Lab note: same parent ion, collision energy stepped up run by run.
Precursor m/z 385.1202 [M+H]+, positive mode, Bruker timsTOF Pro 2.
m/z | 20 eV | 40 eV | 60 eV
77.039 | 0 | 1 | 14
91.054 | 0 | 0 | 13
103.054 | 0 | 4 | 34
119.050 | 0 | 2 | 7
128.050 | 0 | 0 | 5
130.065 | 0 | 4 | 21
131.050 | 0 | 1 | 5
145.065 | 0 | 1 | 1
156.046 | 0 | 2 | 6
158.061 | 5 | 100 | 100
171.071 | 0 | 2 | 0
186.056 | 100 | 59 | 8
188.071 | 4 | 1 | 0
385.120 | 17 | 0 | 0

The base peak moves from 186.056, C8H9FNO3+, at the lowest energy to 158.061, C10H8NO+, at the highest.
Major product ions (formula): 186.056 C8H9FNO3+, 158.061 C10H8NO+, 130.065 C9H8N+, 103.054 C8H7+, 91.054 C7H7+. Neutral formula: C20H17FN2O5. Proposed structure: COc1cc(OC)c(F)cc1NC(=O)c1cc(-c2ccc3c(c2)CCO3)no1.
